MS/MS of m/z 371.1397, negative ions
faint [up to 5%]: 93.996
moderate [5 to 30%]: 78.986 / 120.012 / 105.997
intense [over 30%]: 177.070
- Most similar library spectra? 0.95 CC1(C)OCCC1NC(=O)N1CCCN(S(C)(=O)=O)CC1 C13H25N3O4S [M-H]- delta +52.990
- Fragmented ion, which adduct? [M+HCOO]-
- Calc. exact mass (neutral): 326.1413
- What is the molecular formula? C14H22N4O3S
- Parent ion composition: C15H23N4O5S-
- Which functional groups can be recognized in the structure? sulfonamide, urea, pyridine
- Suggested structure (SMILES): C1CCN(S(C)(=O)=O)CCN1C(=O)NC(C)c1cccnc1
- Instrument: Bruker timsTOF Pro 2
- Which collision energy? 40 eV
- Collision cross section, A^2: 182.2
